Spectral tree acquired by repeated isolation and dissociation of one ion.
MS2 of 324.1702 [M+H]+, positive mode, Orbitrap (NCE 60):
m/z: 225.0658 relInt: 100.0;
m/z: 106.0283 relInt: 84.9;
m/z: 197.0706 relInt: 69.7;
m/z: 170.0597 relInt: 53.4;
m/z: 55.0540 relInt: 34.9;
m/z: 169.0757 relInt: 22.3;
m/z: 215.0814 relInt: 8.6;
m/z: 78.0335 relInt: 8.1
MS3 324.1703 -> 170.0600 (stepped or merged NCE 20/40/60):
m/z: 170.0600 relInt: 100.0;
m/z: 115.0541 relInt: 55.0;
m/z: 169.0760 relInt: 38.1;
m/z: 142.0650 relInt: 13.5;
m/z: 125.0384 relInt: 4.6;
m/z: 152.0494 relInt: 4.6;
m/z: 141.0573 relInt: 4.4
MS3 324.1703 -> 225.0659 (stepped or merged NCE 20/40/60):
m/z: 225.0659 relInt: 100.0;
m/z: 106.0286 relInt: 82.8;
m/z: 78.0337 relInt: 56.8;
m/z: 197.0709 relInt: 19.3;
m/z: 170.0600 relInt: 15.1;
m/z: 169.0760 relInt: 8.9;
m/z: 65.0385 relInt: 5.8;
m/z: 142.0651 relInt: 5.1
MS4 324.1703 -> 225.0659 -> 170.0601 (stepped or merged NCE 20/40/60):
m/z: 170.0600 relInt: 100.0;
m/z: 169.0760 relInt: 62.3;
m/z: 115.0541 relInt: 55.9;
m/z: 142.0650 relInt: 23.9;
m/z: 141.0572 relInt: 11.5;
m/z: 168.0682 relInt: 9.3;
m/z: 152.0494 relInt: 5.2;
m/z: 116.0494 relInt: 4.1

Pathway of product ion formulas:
C19H22N3O2+ -(C8H14N2O)-> C11H8NO+
C19H22N3O2+ -(C6H13N)-> C13H9N2O2+ -(C2HNO)-> C11H8NO+
Q: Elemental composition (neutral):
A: C19H21N3O2
Q: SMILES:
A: O=C(Nc1cccc(C(=O)NC2CCCCC2)c1)c1cccnc1
